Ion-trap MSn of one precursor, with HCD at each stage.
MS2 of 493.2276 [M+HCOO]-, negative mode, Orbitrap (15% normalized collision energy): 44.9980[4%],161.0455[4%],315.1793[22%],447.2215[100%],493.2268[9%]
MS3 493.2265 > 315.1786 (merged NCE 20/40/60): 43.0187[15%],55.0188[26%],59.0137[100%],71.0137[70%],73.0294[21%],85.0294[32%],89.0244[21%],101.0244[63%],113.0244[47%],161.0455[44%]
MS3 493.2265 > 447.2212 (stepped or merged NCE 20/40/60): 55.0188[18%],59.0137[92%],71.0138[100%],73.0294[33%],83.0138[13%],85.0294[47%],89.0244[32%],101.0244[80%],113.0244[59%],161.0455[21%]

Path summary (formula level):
C22H37O12- -(CH2O2)-> C21H35O10-
Question: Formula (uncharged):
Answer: C21H36O10
Question: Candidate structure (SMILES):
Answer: C=CC(C)(CCC=C(C)C)OC1OC(COC2OCC(O)C(O)C2O)C(O)C(O)C1O
Question: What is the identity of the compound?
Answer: (R)-Linalyl beta-vicianoside
Question: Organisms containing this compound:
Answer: Vincetoxicum mongolicum
